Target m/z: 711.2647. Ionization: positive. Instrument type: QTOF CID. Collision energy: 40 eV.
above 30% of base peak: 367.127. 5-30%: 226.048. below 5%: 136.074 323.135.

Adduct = [2M+Na]+
Neutral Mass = 344.1372
Formula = C18H20N2O5
Fragments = 367.127 C18H20N2NaO5+; 226.048 C11H9NNaO3+; 136.074 C6H11NNaO+
Groups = carboxylic acid; amide; methoxy; benzene ring; pyrrolidine
Smiles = COCC1(C(=O)O)CCCN1C(=O)c1nc(C)oc1-c1ccccc1
Name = 2-(methoxymethyl)-1-(2-methyl-5-phenyl-1,3-oxazole-4-carbonyl)pyrrolidine-2-carboxylic acid
